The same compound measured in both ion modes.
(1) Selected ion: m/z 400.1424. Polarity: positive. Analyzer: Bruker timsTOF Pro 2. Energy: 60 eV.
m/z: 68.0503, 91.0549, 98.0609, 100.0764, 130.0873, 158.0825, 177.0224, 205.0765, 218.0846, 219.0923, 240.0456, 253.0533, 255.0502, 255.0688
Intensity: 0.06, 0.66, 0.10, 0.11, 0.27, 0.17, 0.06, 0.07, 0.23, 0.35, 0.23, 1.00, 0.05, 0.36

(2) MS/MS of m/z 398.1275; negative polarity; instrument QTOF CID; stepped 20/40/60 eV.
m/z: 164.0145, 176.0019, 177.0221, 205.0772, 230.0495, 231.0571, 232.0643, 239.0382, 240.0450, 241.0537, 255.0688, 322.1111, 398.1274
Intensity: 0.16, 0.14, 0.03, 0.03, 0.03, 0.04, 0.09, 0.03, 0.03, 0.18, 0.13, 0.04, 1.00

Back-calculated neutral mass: 399.1351 from 400.1424 as [M+H]+, 399.1348 from 398.1275 as [M-H]-.
Formula	C21H22ClN3O3
Fragments	from the [M+H]+ precursor, 255.0688 C15H12ClN2+, 253.0533 C15H10ClN2+, 219.0923 C15H11N2+, 130.0873 C6H12NO2+, 91.0549 C7H7+
Smiles	O=C(O)C1CC(OC)CN1Cc1nc2cc(Cl)ccc2n1Cc1ccccc1
